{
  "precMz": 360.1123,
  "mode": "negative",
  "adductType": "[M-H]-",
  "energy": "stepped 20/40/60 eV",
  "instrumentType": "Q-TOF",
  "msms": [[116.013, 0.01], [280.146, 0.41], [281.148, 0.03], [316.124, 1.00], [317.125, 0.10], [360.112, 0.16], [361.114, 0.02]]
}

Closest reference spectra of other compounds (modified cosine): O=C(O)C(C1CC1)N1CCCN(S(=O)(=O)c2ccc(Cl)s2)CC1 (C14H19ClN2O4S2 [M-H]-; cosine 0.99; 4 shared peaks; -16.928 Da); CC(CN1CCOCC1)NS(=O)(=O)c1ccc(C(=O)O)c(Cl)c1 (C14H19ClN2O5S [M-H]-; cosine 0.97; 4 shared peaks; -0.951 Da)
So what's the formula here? C18H20ClN3O3
Major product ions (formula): 316.124 C17H19ClN3O-, 280.146 C17H18N3O-
Exam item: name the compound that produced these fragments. 2-chloro-5-(3-cyclohexyl-1-methyl-1H-pyrazole-4-amido)benzoic acid
Structure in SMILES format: Cn1cc(C(=O)Nc2ccc(Cl)c(C(=O)O)c2)c(C2CCCCC2)n1
